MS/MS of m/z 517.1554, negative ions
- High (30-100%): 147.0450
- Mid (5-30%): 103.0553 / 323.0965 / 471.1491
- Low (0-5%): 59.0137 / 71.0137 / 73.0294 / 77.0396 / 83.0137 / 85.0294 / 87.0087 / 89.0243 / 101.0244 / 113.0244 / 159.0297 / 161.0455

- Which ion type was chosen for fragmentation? [M+HCOO]-
- What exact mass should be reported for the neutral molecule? 472.1581
- So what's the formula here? C21H28O12
- What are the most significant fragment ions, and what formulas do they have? 471.1491 C21H27O12-, 147.0450 C9H7O2-, 103.0553 C8H7-
- Any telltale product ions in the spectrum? 113.0244 = hexuronic-acid or hexose ring fragment; 59.0137 = acetate or sugar cross-ring ion
- Class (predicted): Phenylpropanoids and polyketides > Cinnamic acids and derivatives > Cinnamic acid esters
- Which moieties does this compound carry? ester, alcohol, glycoside, benzene ring
- Structure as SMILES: O=C(C=Cc1ccccc1)OC1C(CO)OC(CO)(OC2OC(CO)C(O)C(O)C2O)C1O
- Which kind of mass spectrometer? Orbitrap ID-X, MSn scans merged into one pseudo-MS2
- CE: stepped or merged NCE 15/20/40/60
